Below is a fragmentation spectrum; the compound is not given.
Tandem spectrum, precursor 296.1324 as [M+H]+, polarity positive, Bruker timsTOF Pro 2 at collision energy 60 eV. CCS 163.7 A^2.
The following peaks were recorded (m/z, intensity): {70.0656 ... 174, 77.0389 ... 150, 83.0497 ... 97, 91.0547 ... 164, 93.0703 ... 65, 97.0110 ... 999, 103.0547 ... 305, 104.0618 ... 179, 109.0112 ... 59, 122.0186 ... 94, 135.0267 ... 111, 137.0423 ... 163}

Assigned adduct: [M+H]+. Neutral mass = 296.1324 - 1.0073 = 295.1251 Da.
How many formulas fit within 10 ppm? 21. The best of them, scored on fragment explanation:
C15H21NO3S +3.1 ppm, 100%
C13H18FN5S -5.3 ppm, 96%
C9H22N5O2PS +6.6 ppm, 84%
The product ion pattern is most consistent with C15H21NO3S (mass error +3.1 ppm, RDBE 6).
Annotated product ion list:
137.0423 C8H9S+, loss of C7H13NO3
135.0267 C8H7S+, loss of C7H15NO3
122.0186 C7H6S+, loss of C8H16NO3
109.0112 C6H5S+, loss of C9H17NO3
97.0110 C5H5S+, loss of C10H17NO3
83.0497 C5H7O+, loss of C10H15NO2S
77.0389 C6H5+, loss of C9H17NO3S
70.0656 C4H8N+, loss of C11H14O3S; pyrrolinium (proline/pyrrolidine immonium)
Structural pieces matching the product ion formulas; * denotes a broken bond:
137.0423 *CCCC(*)c1cccs1
135.0267 *CCCC(*)c1cccs1
122.0186 *CCC(*)c1cccs1
109.0112 *CC(*)c1cccs1
Everything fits 3,3-dimethyl-5-oxo-5-[2-(thiophen-2-yl)pyrrolidin-1-yl]pentanoic acid, C15H21NO3S, SMILES O=C(CC(C)(C)CC(=O)O)N1CCCC1c1cccs1.
